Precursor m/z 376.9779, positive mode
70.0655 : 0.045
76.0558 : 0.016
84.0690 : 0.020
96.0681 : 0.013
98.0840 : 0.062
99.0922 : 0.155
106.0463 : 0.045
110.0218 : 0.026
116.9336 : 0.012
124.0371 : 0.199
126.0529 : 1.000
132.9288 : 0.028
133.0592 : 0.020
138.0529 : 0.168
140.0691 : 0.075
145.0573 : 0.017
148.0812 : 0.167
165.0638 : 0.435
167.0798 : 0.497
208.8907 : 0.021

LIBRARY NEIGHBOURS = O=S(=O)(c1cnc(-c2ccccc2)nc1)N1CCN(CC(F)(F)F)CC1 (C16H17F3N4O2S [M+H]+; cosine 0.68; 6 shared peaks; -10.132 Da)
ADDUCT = [M+H]+
FORMULA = C10H12BrF3N2O3S
PRECURSOR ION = C10H13BrF3N2O3S+
RDBE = 4
SMILES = O=S(=O)(c1ccc(Br)o1)N1CCN(CC(F)(F)F)CC1
INSTRUMENT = Bruker timsTOF Pro 2
COLLISION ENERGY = 40 eV
CCS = 168.5
